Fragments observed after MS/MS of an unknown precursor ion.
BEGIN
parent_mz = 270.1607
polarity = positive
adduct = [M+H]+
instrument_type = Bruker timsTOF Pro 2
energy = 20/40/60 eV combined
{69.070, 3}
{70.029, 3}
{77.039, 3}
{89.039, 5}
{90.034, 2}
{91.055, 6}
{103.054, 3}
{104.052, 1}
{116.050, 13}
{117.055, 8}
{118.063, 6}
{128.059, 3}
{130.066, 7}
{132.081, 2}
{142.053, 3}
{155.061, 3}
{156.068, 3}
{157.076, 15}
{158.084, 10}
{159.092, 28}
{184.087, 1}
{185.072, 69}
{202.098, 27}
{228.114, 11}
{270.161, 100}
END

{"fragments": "202.098 C11H12N3O+, 185.072 C11H9N2O+, 159.092 C10H11N2+, 157.076 C10H9N2+, 116.050 C8H6N+", "diagnostic_ions": "77.039 = phenyl", "formula": "C16H19N3O", "groups": "amide, benzene ring, pyrazole", "smiles": "Cc1ccn(-c2ccc(C(=O)NC3CC(C)C3)cc2)n1"}
